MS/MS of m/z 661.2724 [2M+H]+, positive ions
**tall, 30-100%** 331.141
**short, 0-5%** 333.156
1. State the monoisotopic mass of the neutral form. 330.1328
2. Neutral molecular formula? C16H18N4O4
3. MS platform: Bruker timsTOF Pro 2
4. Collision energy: 20 eV
5. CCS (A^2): 257.4
